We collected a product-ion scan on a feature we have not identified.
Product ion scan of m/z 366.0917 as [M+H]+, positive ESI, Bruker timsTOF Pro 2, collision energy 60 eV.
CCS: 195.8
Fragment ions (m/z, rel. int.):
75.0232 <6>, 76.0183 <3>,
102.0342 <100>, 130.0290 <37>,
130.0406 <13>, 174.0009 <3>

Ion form [M+H]+; neutral M computed as 366.0917 - 1.0073 = 365.0844.
125 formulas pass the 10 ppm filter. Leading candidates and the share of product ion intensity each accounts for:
C12H15N9OS2 +0.9 ppm, 100%
C19H15N3O3S +2.8 ppm, 100%
C11H11N9O6 +3.3 ppm, 100%
Fragments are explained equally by C19H15N3O3S and C11H11N9O6; identified formula C19H15N3O3S (+2.8 ppm, RDBE 14).
Reading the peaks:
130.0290 C8H4NO+, loss of C11H12N2O2S
102.0342 C7H4N+, loss of C12H12N2O3S
75.0232 C6H3+, loss of C13H13N3O3S
Pieces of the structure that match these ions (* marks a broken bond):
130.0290 *C(=O)c1ccc(C#N)cc1
102.0342 *c1ccc(C#N)cc1
75.0232 *c1ccc(*)cc1
Hence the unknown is COc1ccc(-c2csc(NC(=O)c3ccc(C#N)cc3)n2)cc1OC, corresponding to C19H15N3O3S.
